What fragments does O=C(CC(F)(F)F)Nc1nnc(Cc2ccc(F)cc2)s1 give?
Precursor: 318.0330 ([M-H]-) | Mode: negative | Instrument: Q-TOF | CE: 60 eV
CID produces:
strong (>30%): 151.0126 131.0064 111.0000 108.9908
medium (5-30%): 65.9985
Collision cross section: 168.0
